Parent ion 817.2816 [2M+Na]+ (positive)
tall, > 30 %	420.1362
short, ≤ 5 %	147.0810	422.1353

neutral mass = 397.1460
formula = C21H23N3O3S
smiles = Cc1ccn(-c2ccccc2CNS(=O)(=O)CCc2ccc3c(c2)CCO3)n1
instrument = Bruker timsTOF Pro 2
collision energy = stepped 20/40/60 eV
ccs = 266.5
